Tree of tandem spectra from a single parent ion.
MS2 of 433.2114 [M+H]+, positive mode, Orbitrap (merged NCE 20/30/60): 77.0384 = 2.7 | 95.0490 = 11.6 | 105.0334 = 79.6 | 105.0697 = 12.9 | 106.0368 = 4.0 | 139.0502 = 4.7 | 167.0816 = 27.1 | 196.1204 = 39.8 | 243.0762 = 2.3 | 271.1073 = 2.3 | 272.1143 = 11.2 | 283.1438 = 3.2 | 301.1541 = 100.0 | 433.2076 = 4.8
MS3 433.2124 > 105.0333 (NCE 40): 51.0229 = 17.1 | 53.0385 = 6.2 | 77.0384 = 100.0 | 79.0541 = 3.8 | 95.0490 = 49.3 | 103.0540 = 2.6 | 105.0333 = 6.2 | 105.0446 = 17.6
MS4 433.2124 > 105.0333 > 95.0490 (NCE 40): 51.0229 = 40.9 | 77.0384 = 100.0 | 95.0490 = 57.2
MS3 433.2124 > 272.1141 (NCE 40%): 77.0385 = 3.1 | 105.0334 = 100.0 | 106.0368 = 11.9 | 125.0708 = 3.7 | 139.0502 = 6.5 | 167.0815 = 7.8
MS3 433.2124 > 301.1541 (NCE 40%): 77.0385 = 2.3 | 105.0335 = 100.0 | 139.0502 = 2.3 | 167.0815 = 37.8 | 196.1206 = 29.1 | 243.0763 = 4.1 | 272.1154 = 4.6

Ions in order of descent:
C26H29N2O4+ -(C19H24N2O3)-> C7H5O+
C26H29N2O4+ -(C11H13O)-> C15H16N2O3+
C26H29N2O4+ -(C9H8O)-> C17H21N2O3+
Formula: C26H28N2O4
Smiles: O=C(CCc1ccccc1)Nc1cc(OCC)c(NC(=O)c2ccccc2)cc1OCC
